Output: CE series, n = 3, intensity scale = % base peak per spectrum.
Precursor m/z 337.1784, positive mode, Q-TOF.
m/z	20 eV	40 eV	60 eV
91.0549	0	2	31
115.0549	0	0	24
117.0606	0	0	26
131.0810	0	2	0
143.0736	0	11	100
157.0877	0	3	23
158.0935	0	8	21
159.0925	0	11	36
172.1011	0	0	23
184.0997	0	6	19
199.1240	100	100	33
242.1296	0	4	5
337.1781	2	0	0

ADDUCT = [M+H]+
FRAGMENTS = 199.1240 C13H15N2+, 184.0997 C12H12N2+, 172.1011 C11H12N2+, 159.0925 C10H11N2+, 91.0549 C7H7+
FORMULA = C18H20N6O
SMILES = Cc1cc(C)n(-c2ccc(C(C)NC(=O)c3nccnc3N)cc2)n1
NAME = 3-amino-N-{1-[4-(3,5-dimethyl-1H-pyrazol-1-yl)phenyl]ethyl}pyrazine-2-carboxamide
